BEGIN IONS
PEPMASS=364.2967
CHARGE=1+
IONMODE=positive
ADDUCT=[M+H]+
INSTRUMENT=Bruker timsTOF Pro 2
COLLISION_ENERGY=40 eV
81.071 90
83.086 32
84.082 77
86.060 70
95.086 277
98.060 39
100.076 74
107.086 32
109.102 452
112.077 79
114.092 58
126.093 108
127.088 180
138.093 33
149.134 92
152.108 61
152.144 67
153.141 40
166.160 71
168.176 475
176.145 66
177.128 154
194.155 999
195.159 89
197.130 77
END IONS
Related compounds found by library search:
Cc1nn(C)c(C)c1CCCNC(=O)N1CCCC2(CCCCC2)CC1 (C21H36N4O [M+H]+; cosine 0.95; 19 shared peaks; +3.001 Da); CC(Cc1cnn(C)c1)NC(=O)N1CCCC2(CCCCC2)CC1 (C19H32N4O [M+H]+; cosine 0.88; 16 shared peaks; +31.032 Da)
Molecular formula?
C21H37N3O2
Which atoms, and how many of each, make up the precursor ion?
C21H38N3O2+
Which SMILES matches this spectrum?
CC(C)C(=O)N1CCC(NC(=O)N2CCCC3(CCCCC3)CC2)CC1
What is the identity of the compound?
N-[1-(2-methylpropanoyl)piperidin-4-yl]-9-azaspiro[5.6]dodecane-9-carboxamide
